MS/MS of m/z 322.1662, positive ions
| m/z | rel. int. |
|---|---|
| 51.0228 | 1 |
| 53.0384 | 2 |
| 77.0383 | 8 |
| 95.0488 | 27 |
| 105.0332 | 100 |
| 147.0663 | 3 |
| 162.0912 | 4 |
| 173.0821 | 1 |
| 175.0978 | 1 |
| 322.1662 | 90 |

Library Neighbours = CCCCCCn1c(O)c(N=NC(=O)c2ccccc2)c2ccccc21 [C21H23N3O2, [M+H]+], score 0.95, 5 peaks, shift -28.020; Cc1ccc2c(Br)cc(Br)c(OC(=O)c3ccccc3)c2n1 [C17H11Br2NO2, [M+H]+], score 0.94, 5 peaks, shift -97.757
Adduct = [M+H]+
Neutral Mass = 321.1590
Formula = C18H19N5O
Precursor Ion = C18H20N5O+
Fragments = 105.0332 C7H5O+; 95.0488 C6H7O+; 77.0383 C6H5+
Smiles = O=C(c1ccccc1)N1CCCN(c2ncnc3[nH]ccc23)CC1
Instrument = Orbitrap ID-X
Collision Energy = merged NCE 15/20/45/60
